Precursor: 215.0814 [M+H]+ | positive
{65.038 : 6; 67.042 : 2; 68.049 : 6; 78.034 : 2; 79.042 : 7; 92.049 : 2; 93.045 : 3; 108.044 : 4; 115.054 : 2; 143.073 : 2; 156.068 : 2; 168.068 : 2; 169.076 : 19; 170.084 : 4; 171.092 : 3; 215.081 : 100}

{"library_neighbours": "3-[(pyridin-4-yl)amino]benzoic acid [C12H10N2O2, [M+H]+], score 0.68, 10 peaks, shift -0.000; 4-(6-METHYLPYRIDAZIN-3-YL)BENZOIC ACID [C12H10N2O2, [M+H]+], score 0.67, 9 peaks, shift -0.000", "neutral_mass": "214.0742", "formula": "C12H10N2O2", "smiles": "O=C(O)c1ccc(Nc2cccnc2)cc1", "name": "4-[(pyridin-3-yl)amino]benzoic acid", "instrument": "Orbitrap ID-X", "collision_energy": "stepped or merged NCE 20/60"}
